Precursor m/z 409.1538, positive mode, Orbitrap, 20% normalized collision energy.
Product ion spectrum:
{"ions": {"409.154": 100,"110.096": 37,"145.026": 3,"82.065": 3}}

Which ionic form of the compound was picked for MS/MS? [M+H]+
What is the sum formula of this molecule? C21H20F4N2O2
Elemental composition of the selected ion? C21H21F4N2O2+
Detected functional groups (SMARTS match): tertiary amine, carbamate, benzene ring, piperidine, aryl fluoride
Give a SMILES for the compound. O=C(OC1CN2CCC1CC2)N(Cc1cc(F)c(F)c(F)c1)c1cccc(F)c1
Exam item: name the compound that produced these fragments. Tarafenacin
